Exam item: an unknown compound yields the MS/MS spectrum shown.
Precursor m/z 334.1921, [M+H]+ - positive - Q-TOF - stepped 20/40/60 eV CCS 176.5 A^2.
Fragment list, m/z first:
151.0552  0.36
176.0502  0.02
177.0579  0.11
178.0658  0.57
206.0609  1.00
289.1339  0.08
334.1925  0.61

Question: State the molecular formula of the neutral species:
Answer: C21H23N3O
Question: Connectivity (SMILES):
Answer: CN(C)C1CCN(C(=O)c2ccccc2-c2ccccc2C#N)CC1
Question: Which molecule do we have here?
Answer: 2'-[4-(dimethylamino)piperidine-1-carbonyl]-[1,1'-biphenyl]-2-carbonitrile
